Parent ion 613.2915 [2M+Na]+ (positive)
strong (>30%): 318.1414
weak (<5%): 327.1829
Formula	C12H20F3N3O2
Instrument	Bruker timsTOF Pro 2
Collision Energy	20/40/60 eV combined
Ccs	242.6
